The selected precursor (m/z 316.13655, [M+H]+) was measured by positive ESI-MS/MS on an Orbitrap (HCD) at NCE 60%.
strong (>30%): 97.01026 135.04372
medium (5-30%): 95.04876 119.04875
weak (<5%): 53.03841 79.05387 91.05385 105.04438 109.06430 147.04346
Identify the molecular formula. C18H21NO2S
Proposed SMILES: C1CC(N(Cc2cccs2)C(=O)c2ccccc2C)CCO1
